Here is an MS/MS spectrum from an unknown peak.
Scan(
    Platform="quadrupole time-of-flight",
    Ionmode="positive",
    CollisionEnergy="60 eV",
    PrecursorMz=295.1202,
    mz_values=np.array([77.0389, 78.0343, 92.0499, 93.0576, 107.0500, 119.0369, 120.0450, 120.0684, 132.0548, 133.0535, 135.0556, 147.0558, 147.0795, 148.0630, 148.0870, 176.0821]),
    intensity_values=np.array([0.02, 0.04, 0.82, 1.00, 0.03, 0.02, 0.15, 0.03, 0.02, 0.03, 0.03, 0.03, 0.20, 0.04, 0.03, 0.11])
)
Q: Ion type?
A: [M+H]+
Q: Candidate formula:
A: C16H14N4O2
Q: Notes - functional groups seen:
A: ester; benzene ring; pyridine
Q: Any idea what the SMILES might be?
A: Cc1ncccc1C(=O)Oc1ccc(-c2ncn(C)n2)cc1
